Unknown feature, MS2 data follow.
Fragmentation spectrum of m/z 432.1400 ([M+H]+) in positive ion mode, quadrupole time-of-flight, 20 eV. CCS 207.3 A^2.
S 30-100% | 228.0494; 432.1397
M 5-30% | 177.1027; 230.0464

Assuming [M+H]+, what neutral mass results? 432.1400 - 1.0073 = 431.1327 Da.
Accurate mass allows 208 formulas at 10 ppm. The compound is C21H22FN3O4S (+2.8 ppm, 12 rings plus double bonds).
Proposed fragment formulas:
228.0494 C10H11FNO2S+, loss of C11H12N2O2
177.1027 C10H13N2O+, loss of C11H10FNO3S
Rough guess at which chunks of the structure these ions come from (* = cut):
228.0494 *C1CCCN1S(=O)(=O)c1ccc(F)cc1
177.1027 *Nc1ccc(N2CCCC2=O)cc1
Answer: C21H22FN3O4S, O=C(Nc1ccc(N2CCCC2=O)cc1)C1CCCN1S(=O)(=O)c1ccc(F)cc1
